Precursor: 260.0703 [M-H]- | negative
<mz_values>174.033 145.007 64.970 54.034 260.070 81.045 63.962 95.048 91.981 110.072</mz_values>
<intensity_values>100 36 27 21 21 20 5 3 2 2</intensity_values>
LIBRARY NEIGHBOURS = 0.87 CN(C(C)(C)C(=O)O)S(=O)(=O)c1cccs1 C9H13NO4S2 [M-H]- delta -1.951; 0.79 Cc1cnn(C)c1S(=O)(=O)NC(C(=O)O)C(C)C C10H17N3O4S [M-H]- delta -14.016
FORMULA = C9H15N3O4S
FRAGMENTS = 174.033 C5H8N3O2S-; 145.007 C4H5N2O2S-; 81.045 C4H5N2-; 64.970 HO2S-; 54.034 C3H4N-
SMILES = CN(C(C)(C)C(=O)O)S(=O)(=O)c1ccnn1C
INSTRUMENT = Orbitrap ID-X
COLLISION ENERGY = stepped or merged NCE 15/20/60
